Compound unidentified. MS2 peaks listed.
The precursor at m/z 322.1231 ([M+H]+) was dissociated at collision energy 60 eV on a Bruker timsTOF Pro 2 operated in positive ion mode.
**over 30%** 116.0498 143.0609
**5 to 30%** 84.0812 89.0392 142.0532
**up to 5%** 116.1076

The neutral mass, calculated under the [M+H]+ assumption, is 322.1231 - 1.0073 = 321.1158 Da.
Accurate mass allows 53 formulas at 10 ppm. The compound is C15H19N3O3S (+3.5 ppm, 8 rings plus double bonds).
Working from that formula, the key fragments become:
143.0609 C9H7N2+, loss of C6H13NO3S
84.0812 C5H10N+, loss of C10H10N2O3S; tetrahydropyridinium (piperidine type)
Putative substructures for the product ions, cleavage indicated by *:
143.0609 *Nc1cccc2cccnc12
84.0812 *C1CCN(*)CC1
Final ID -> COC1CCN(S(=O)(=O)Nc2cccc3cccnc23)CC1 | C15H19N3O3S
